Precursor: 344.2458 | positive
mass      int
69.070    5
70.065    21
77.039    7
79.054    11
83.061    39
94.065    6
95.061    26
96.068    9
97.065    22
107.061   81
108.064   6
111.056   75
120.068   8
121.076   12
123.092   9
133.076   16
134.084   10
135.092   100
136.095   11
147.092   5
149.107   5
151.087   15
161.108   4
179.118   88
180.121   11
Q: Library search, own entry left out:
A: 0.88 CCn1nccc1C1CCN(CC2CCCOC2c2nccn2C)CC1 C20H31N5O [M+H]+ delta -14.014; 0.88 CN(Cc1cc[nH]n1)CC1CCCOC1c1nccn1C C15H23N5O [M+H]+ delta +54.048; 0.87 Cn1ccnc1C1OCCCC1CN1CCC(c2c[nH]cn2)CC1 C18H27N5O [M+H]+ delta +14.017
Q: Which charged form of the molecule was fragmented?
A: [M+H]+
Q: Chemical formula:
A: C19H29N5O
Q: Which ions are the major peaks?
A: 179.118 C10H15N2O+, 135.092 C8H11N2+, 107.061 C6H7N2+
Q: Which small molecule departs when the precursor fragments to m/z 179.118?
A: C9H15N3
Q: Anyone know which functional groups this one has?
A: tertiary amine, piperidine, imidazole, pyrazole
Q: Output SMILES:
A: Cn1cc(C2CCN(CC3CCCOC3c3nccn3C)CC2)cn1
Q: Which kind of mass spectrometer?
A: Bruker timsTOF Pro 2
Q: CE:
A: 60 eV
Q: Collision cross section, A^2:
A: 186.1
